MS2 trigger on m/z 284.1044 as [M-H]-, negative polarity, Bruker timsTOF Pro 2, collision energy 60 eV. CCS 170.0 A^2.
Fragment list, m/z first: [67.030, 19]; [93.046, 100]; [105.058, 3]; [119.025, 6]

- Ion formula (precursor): C15H14N3O3-
- Key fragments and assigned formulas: 119.025 C6H3N2O-; 105.058 C7H7N-; 93.046 C5H5N2-
- formula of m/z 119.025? C6H3N2O-
- Neutral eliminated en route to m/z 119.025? C9H11NO2
- Suggest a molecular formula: C15H15N3O3
- Anyone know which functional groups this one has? ester; amide; methoxy; benzene ring; pyrimidine
- Proper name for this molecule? methyl 4-methyl-3-[2-(pyrimidin-5-yl)acetamido]benzoate
- Elucidated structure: c1c(C(=O)OC)ccc(C)c1NC(=O)Cc1cncnc1
